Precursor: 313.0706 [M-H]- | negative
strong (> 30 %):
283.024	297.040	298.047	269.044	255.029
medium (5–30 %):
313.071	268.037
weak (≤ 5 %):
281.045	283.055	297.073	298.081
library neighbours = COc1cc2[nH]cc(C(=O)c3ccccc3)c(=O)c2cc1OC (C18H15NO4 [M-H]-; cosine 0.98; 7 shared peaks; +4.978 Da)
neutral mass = 314.0790
formula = C17H14O6
fragments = 298.047 C16H10O6-, 297.040 C16H9O6-, 283.024 C15H7O6-
class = Phenylpropanoids and polyketides > Flavonoids
np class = Shikimates and Phenylpropanoids / Flavonoids / Flavones
smiles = COc1cc(O)c2c(=O)cc(-c3ccc(O)c(OC)c3)oc2c1
name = Velutin
reported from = Lethedon tannensis, Artemisia gmelinii, Vernonanthura nudiflora and others
instrument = Orbitrap ID-X
collision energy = NCE 45
